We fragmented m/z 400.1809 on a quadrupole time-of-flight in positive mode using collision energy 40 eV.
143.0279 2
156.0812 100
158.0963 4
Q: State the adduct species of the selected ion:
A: [M+H]+
Q: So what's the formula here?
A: C20H25N5O2S
Q: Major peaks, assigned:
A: 158.0963 C11H12N+; 156.0812 C11H10N+
Q: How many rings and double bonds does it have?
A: 11
Q: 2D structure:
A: Cc1ccc2cc(CN3CCN(S(=O)(=O)c4cn(C)c(C)n4)CC3)ccc2n1
